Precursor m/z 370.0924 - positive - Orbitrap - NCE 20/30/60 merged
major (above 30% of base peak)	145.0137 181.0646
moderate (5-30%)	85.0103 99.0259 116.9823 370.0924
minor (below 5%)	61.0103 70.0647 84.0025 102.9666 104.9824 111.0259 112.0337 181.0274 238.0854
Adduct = [M+H-H2O]+
Formula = C20H21NO3S2
Smiles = O=C(NCC1(O)CSCCSC1)C1c2ccccc2Oc2ccccc21
